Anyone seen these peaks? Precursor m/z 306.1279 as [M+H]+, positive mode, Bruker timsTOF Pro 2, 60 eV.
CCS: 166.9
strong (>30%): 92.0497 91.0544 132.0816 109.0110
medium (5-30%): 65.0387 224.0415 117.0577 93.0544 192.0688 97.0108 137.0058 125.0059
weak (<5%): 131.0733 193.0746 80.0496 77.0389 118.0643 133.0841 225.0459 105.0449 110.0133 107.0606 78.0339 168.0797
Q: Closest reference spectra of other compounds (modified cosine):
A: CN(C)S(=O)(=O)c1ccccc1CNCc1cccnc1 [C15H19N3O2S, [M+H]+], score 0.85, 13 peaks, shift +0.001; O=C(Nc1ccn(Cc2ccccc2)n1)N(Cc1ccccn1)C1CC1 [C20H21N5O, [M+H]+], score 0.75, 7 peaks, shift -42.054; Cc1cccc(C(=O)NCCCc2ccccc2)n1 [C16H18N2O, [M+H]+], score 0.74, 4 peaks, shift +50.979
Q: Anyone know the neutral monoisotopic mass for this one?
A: 305.1198
Q: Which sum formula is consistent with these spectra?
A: C15H19N3O2S
Q: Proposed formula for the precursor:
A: C15H20N3O2S+
Q: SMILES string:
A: CN(C)S(=O)(=O)c1ccccc1CNCc1ccccn1
